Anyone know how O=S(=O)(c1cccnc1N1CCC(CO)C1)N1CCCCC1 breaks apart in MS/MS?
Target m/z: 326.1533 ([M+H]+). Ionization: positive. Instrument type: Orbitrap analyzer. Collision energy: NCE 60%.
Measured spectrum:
Major: m/z 175.033 [C9H7N2S+] 145.076 [C9H9N2+] 165.048 [C8H9N2S+] 148.022 170.060 137.017 [C6H5N2S+] 126.024 [C5H6N2S+] 111.055 165.024 150.025 [C7H6N2S+] 131.060 [C8H7N2+] 177.048 [C9H9N2S+]
Moderate: m/z 132.068 [C8H8N2+] 147.092 [C9H11N2+] 96.044 107.060 [C6H7N2+]
